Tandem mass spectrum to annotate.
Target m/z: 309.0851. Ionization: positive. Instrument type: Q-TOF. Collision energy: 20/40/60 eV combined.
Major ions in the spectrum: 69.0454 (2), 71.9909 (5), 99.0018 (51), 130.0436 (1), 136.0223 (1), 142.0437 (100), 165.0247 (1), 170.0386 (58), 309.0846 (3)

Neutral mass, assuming [M+H]+: 309.0851 - 1.0073 = 308.0778 Da.
Accurate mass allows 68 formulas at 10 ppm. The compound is C13H16N4OS2 (+4.1 ppm, 8 rings plus double bonds).
Fragment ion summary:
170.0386 C6H8N3OS+, loss of C7H9NS
142.0437 C5H8N3S+, loss of C8H9NOS
99.0018 C3H3N2S+, loss of C10H14N2OS
Fragment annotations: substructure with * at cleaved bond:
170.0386 *C(=O)CN(C)c1nnc(C)s1
142.0437 *CN(C)c1nnc(C)s1
99.0018 *c1nnc(C)s1
This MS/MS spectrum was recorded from CSc1ccccc1NC(=O)CN(C)c1nnc(C)s1, which has the formula C13H16N4OS2.
